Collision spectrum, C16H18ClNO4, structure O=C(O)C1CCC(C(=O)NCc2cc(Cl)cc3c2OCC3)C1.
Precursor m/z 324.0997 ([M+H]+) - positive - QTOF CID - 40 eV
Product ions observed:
103.0549,6 (C8H7+)
132.0578,3
139.0313,26 (C8H8Cl+)
167.0264,100 (C9H8ClO+)
Ion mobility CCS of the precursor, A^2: 178.0
